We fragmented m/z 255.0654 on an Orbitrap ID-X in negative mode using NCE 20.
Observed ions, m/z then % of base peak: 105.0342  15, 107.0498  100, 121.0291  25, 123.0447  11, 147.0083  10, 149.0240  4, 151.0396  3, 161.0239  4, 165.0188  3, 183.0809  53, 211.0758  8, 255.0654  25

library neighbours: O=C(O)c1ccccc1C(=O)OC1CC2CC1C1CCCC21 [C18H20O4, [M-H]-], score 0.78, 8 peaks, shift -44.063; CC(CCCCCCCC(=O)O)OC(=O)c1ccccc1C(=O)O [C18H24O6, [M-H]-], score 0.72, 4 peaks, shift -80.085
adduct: [M-H]-
candidate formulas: C10H13ClN4O2 (-0.1 ppm), C9H13N4O3P (+0.6 ppm), C10H21ClOS2 (+1.7 ppm), C15H12O4 (-3.4 ppm), C6H14FN4O4P (-3.9 ppm); 15 CHNOPSFCl formulas within 5 ppm
formula: C15H12O4
class: Benzene and substituted derivatives / Benzoic acids and derivatives
smiles: O=C(O)c1ccccc1C(=O)OCc1ccccc1
name: Monobenzyl phthalate
